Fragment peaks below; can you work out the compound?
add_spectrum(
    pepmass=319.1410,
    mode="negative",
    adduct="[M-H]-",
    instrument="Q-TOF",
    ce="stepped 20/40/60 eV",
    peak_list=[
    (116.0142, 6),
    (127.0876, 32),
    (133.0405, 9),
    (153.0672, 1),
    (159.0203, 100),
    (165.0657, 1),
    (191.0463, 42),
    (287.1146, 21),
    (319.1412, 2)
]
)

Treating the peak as [M-H]- leaves a neutral of 319.1410 + 1.0073 = 320.1483 Da.
Mass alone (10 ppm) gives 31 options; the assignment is C15H20N4O4, error -0.6 ppm, RDBE 8.
Fragment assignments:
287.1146 C14H15N4O3-, loss of methanol (CH4O)
191.0463 C9H7N2O3-, loss of C6H12N2O
159.0203 C8H3N2O2-, loss of C7H16N2O2
133.0405 C7H5N2O-, loss of C8H14N2O3
127.0876 C6H11N2O-, loss of C9H8N2O3
Fragment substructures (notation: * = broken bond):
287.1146 *C(=O)Cc1cccc(NC(=O)N2CCCC(C(N)=O)C2)n1
191.0463 *C(=O)Nc1cccc(CC(=O)OC)n1
159.0203 *C(=O)Cc1cccc(NC(*)=O)n1
127.0876 *N1CCCC(C(N)=O)C1
All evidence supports C15H20N4O4 with the connectivity COC(=O)Cc1cccc(NC(=O)N2CCCC(C(N)=O)C2)n1.
